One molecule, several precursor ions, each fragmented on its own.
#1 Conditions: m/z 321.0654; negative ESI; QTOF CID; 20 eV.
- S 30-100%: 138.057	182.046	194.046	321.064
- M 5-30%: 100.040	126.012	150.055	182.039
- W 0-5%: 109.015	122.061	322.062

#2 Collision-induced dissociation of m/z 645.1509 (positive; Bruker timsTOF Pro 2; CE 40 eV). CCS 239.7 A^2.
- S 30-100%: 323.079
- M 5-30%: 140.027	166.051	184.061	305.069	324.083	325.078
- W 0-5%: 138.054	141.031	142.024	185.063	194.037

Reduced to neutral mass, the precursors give 322.0727 from 321.0654 as [M-H]-; 322.0718 from 645.1509 as [2M+H]+.
Q: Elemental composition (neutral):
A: C15H15ClN2O4
Q: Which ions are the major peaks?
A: from the [M-H]- precursor, 194.046 C9H8NO4-; 182.046 C8H8NO4-; 150.055 C8H8NO2-; 138.057 C7H8NO2-; 100.040 C4H6NO2-
Q: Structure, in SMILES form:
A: C1CC1(NC(=O)C1CC(=O)N(c2ccc(Cl)cc2)C1)C(=O)O
